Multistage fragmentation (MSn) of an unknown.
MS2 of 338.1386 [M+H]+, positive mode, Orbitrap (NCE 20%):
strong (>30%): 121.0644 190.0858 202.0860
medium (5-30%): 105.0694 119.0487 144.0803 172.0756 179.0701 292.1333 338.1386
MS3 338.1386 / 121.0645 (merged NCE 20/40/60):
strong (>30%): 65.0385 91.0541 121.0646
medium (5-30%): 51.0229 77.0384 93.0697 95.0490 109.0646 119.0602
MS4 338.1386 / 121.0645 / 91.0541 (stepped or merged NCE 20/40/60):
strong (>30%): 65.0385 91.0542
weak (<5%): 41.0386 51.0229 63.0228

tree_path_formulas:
C20H20NO4+, minus C12H11NO3 gives C8H9O+, minus CH2O gives C7H7+
{"formula": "C20H19NO4", "smiles": "Cc1ccc(-c2cc(COC(=O)COc3ccccc3C)no2)cc1"}
